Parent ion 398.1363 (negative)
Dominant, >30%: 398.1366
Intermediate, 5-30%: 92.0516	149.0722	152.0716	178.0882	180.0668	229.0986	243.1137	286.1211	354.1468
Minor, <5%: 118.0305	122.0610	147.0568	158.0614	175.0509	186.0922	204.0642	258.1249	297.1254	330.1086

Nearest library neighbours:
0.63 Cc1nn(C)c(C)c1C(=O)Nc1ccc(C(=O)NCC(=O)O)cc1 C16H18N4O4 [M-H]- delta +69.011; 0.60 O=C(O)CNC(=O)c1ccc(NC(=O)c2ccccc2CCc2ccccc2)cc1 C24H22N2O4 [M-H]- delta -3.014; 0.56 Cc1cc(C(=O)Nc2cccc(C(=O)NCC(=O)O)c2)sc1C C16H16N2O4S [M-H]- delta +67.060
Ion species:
[M-H]-
Formula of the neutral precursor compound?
C20H21N3O6
Elucidated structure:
O=C(O)CNC(=O)c1ccc(NC(=O)C2CCCCN2C(=O)c2ccco2)cc1
Which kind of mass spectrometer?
Bruker timsTOF Pro 2
CE:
20/40/60 eV combined
CCS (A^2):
199.9
